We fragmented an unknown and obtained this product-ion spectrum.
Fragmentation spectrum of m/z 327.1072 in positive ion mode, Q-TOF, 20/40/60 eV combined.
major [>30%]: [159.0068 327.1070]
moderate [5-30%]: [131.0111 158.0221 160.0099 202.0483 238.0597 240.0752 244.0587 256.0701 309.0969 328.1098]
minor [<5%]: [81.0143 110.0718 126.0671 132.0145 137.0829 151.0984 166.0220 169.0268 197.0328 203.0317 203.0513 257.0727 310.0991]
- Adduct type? [M+H]+
- What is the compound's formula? C14H13F3N4O2
- Which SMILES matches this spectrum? Cc1n[nH]c(C2CN(C(=O)c3c(F)ccc(F)c3F)CCO2)n1
